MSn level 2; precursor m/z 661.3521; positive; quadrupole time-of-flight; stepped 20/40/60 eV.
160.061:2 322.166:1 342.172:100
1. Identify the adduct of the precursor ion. [2M+Na]+
2. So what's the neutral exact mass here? 319.1808
3. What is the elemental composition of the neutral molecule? C16H22FN5O
4. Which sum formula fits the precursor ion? C32H44F2N10NaO2+
5. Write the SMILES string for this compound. Cc1[nH]ccc1C(=O)NCC1CC(F)CN1Cc1ccnn1C
